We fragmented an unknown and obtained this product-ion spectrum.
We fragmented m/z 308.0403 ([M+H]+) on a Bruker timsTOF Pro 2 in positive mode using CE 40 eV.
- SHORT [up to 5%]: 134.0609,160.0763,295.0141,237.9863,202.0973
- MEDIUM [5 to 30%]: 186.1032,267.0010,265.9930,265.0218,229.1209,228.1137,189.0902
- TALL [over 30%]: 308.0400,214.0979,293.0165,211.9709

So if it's [M+H]+, the molecule itself is 308.0403 - 1.0073 = 307.0330 Da.
Allowing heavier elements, C13H14BrN3O fits at +3.3 ppm (RDBE 8).
Consistent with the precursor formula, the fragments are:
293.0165 C12H12BrN3O+, loss of a methyl radical (CH3)
267.0010 C10H10BrN3O+, loss of C3H5
265.9930 C10H9BrN3O+, loss of C3H6
229.1209 C13H15N3O+, loss of a bromine radical (Br)
228.1137 C13H14N3O+, loss of hydrogen bromide (BrH)
214.0979 C12H12N3O+, loss of CH3Br
202.0973 C11H12N3O+, loss of C2H3Br
189.0902 C10H11N3O+, loss of C3H4Br
186.1032 C11H12N3+, loss of C2H3BrO
The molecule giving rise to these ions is COc1ccc(-c2nnc3n2CCCC3)cc1Br (C13H14BrN3O).
